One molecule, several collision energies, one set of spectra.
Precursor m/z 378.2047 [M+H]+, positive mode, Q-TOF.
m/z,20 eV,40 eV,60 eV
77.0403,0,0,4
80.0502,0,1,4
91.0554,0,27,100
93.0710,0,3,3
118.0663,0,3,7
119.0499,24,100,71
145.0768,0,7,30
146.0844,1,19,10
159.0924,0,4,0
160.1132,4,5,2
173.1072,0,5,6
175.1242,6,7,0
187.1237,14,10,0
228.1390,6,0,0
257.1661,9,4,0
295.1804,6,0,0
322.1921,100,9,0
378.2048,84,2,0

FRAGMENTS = 187.1237 C12H15N2+, 146.0844 C9H10N2+, 145.0768 C9H9N2+, 119.0499 C8H7O+, 91.0554 C7H7+
FORMULA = C20H23N7O
SMILES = O=C(NCC12CCCC1CN(c1ccc3nnnn3n1)C2)c1cccc(C)c1
